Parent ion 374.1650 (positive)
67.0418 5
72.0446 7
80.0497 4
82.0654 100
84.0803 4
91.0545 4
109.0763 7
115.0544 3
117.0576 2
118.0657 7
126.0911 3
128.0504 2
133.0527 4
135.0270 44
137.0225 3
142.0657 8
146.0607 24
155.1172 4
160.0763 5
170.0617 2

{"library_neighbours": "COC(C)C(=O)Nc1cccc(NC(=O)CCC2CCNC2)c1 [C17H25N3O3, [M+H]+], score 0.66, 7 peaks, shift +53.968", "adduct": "[M+H]+", "formula": "C18H23N5O2S", "precursor_ion": "C18H24N5O2S+", "fragments": "118.0657 C8H8N+, 109.0763 C6H9N2+, 82.0654 C5H8N+, 72.0446 C3H6NO+, 67.0418 C4H5N+", "smiles": "Cc1ccc(NC(=O)c2nnc(CN3CCCC3C(=O)N(C)C)s2)cc1", "instrument": "Bruker timsTOF Pro 2", "collision_energy": "60 eV", "ccs": "197.8"}
